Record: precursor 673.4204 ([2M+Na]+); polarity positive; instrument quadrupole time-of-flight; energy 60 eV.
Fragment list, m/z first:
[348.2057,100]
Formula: C20H27N3O
Fragments: 348.2057 C20H27N3NaO+
